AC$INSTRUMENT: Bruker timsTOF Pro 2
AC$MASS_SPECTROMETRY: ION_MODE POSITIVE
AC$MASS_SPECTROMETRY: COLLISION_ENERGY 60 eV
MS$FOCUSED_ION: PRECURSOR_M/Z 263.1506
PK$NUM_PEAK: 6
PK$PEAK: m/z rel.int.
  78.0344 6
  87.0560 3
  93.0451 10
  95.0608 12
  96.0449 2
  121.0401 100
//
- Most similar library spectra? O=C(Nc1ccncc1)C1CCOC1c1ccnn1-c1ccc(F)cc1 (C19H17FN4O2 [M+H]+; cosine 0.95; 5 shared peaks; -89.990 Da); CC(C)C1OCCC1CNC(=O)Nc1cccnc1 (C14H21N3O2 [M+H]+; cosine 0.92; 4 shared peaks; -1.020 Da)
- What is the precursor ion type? [M+H]+
- Which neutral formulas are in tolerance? C13H18N4O2 (+1.3 ppm), C11H23N2O3P (-5.0 ppm), C12H23ClN2O2 (-5.7 ppm), C8H18F4N4O (+6.3 ppm), C12H22O6 (+6.4 ppm); 8 CHNOPSFCl formulas within 10 ppm
- Assigned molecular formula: C13H18N4O2
- Identify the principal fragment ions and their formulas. 121.0401 C6H5N2O+; 95.0608 C5H7N2+; 93.0451 C5H5N2+; 87.0560 C3H7N2O+; 78.0344 C5H4N+
- rdbe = 7
- Can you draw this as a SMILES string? CC(C)C1C(=O)NCCN1C(=O)Nc1ccncc1
